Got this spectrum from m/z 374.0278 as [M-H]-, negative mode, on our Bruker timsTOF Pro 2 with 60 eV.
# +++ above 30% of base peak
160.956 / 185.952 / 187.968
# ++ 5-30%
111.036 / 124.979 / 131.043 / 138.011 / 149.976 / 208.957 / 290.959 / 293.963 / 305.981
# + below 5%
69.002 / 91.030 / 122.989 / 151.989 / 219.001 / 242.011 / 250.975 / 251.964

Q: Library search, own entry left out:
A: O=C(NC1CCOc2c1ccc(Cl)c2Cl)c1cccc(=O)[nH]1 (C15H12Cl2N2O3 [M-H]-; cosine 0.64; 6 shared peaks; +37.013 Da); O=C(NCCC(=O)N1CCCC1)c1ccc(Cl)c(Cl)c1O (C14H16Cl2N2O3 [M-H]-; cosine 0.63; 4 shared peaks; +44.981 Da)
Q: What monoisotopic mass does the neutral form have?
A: 375.0353
Q: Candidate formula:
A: C15H13Cl2F2N3O2
Q: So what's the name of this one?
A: N-(7,8-dichloro-3,4-dihydro-2H-1-benzopyran-4-yl)-5-(difluoromethyl)-1-methyl-1H-pyrazole-4-carboxamide
Q: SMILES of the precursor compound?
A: Cn1ncc(C(=O)NC2CCOc3c2ccc(Cl)c3Cl)c1C(F)F
